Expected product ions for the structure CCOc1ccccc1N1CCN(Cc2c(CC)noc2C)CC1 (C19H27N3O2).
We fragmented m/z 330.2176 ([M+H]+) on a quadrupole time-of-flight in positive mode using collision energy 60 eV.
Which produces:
Major: 134.060 164.107
Moderate: 149.084 136.075 96.045 120.044 91.054 122.060 148.075 118.065
Minor: 120.080 106.065 77.039 131.060 108.081 80.050 105.057
